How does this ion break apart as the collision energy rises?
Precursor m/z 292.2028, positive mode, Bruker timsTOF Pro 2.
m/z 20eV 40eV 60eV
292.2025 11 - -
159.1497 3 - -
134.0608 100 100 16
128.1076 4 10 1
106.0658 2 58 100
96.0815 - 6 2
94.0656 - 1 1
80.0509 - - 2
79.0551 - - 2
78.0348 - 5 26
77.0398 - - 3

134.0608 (C8H8NO+) is most intense at low collision energy but is overtaken by 106.0658 (C7H8N+) at high collision energy.
Which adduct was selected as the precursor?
[M+H]+
So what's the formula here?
C16H25N3O2
Deduced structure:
COC1CC(CN(C)C(=O)CCc2ccccn2)N(C)C1
